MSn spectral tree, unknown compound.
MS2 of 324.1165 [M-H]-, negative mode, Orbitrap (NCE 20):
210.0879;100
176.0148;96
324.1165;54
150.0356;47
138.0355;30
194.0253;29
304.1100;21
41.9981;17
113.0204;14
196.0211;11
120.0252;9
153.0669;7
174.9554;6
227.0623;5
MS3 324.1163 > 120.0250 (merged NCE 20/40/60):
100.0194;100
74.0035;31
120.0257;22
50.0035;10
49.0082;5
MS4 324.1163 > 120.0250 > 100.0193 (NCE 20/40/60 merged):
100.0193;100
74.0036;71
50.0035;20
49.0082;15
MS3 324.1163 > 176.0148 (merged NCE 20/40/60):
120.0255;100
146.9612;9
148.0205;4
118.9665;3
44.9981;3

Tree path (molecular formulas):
C15H16F2N3O3- -(C8H13FN2O3)-> C7H3FN- -(FH)-> C7H2N-
C15H16F2N3O3- -(C6H13FN2O)-> C9H3FNO2-
FORMULA: C15H17F2N3O3
SMILES: CC1CN(C(=O)CNC(=O)c2ccc(F)cc2F)CC(=O)N1C
NAME: N-[2-(3,4-dimethyl-5-oxopiperazin-1-yl)-2-oxoethyl]-2,4-difluorobenzamide
